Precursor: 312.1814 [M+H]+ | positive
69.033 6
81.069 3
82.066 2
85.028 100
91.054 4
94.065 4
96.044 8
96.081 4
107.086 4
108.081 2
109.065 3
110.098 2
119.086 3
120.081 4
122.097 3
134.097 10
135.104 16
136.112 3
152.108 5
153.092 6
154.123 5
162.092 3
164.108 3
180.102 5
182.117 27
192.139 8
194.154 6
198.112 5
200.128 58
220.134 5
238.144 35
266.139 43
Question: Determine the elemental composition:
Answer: C16H25NO5
Question: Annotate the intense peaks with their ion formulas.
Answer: 266.139 C14H20NO4+; 238.144 C13H20NO3+; 200.128 C10H18NO3+; 182.117 C10H16NO2+; 85.028 C4H5O2+
Question: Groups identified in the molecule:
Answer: carboxylic acid; amide; piperidine
Question: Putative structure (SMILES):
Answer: CCOC1CC1C(=O)N1CCC(C2OCCC2C(=O)O)CC1
Question: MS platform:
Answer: Bruker timsTOF Pro 2
Question: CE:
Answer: 40 eV
Question: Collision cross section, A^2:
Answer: 175.6
